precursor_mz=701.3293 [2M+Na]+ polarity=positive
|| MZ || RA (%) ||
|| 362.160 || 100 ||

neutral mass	339.1695
formula	C18H21N5O2
instrument	Bruker timsTOF Pro 2
collision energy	20 eV
ccs	263.7
